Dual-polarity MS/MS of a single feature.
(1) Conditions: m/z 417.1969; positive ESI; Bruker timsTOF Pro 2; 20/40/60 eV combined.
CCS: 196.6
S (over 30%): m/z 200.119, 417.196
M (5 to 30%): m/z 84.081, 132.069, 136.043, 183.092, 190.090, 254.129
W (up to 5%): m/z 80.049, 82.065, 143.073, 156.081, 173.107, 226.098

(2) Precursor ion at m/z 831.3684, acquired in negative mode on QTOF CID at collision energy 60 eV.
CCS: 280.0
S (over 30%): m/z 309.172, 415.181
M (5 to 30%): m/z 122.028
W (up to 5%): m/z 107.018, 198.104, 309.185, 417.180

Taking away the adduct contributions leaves 416.1896 from 417.1969 as [M+H]+, 416.1878 from 831.3684 as [2M-H]-.
1. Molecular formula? C21H28N4O3S
2. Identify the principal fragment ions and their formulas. from the [M+H]+ precursor, 254.129 C15H16N3O+; 200.119 C12H14N3+; 183.092 C12H11N2+; 136.043 C4H10NO2S+; 84.081 C5H10N+
3. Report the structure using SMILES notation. S(=O)(=O)(CCC)N1CCC(C(=O)Nc2c3c(nn2-c2ccccc2)CCC3)CC1
4. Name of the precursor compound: N-{2-phenyl-2H,4H,5H,6H-cyclopenta[c]pyrazol-3-yl}-1-(propane-1-sulfonyl)piperidine-4-carboxamide
